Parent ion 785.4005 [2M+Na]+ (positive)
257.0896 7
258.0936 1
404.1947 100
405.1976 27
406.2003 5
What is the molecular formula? C22H27N3O3
Which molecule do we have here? N-({3-[(ethylcarbamoyl)methoxy]phenyl}methyl)-3-phenylpyrrolidine-1-carboxamide
Can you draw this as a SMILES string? N1(C(=O)NCc2cccc(OCC(=O)NCC)c2)CCC(c2ccccc2)C1
MS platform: Bruker timsTOF Pro 2
Energy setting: stepped 20/40/60 eV
Collision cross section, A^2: 277.6
